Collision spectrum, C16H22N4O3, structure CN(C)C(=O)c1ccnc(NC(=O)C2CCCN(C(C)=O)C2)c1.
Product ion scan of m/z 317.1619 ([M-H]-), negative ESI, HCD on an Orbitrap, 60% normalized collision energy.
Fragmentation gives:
275.151, 2 C14H19N4O2-
164.082, 100
136.087, 4 C7H10N3-
93.045, 20 C5H5N2-
84.045, 8 C4H6NO-
58.029, 4 C2H4NO-
41.998, 3 CNO-
